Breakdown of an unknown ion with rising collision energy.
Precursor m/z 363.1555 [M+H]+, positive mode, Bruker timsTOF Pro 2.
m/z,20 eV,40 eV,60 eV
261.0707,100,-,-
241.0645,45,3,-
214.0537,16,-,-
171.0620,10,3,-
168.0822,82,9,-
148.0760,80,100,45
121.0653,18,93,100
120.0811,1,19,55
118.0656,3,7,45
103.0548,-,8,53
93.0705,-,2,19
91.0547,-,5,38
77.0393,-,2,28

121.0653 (C8H9O+) becomes the base peak at high energy, while 261.0707 (C10H14FN2O3S+) holds that role at low energy.
- Major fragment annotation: 261.0707 C10H14FN2O3S+, 241.0645 C10H13N2O3S+, 214.0537 C9H12NO3S+, 168.0822 C9H11FNO+, 148.0760 C9H10NO+, 121.0653 C8H9O+, 120.0811 C8H10N+, 118.0656 C8H8N+
- Neutral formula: C16H24F2N2O3S
- Predicted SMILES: O(c1ccccc1CCNS(=O)(=O)N(C)C1CCCCC1)C(F)F
